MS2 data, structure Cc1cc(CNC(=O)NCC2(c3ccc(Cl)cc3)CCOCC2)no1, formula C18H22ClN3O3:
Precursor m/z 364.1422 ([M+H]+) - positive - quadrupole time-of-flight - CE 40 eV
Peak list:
84.046 100 C4H6NO+
96.045 229 C5H6NO+
113.072 999 C5H9N2O+
125.016 206 C7H6Cl+
128.063 30 C10H8+
138.995 34
156.094 23 C12H12+
163.032 120 C10H8Cl+
165.047 39 C10H10Cl+
191.063 53 C12H12Cl+
